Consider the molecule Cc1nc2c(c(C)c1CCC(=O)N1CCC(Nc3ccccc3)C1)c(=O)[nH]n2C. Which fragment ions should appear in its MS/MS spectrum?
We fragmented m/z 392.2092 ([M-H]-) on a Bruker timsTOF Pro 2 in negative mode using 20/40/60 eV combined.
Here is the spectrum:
392.208	100	C22H26N5O2-
377.187	8	C21H23N5O2-
246.113	11	C12H14N4O2-
230.093	29	C12H12N3O2-
202.101	6
188.084	7	C10H10N3O-
89.015	8
CCS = 199.0
